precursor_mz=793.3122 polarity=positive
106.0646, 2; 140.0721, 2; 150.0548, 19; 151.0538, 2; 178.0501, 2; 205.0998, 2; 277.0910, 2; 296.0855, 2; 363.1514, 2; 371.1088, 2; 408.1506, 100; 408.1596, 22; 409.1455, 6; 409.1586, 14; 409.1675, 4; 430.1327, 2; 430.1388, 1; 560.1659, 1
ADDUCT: [2M+Na]+
NEUTRAL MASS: 385.1613
FORMULA: C18H22F3N3O3
PRECURSOR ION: C36H44F6N6NaO6+
SMILES: c1(C(F)(F)F)cccc(N2CCN(C(=O)CN3CCCC3C(=O)O)CC2)c1
INSTRUMENT: Bruker timsTOF Pro 2
COLLISION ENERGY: 60 eV
CCS: 275.3
